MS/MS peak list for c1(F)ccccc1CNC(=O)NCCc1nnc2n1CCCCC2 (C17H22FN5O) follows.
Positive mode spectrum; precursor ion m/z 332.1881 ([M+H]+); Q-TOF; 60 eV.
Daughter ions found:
108.056 27
109.064 67
110.072 15 C5H8N3+
122.072 89
136.088 21
152.119 32
164.119 100
207.125 49 C10H15N4O+
